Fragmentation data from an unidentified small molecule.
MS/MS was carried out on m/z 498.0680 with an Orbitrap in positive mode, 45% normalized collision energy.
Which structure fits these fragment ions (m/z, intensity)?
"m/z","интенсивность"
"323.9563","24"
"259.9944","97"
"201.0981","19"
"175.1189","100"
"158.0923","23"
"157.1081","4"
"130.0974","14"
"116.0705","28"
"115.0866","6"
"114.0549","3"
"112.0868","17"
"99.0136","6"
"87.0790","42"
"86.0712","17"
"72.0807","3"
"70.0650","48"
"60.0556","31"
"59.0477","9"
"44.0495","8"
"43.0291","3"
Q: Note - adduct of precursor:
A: [M+H]+
Q: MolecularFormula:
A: C17H19N7O5S3
Q: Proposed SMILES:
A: NC(N)=NCCCC(NC(=O)c1sccc1NS(=O)(=O)c1cccc2nsnc12)C(=O)O
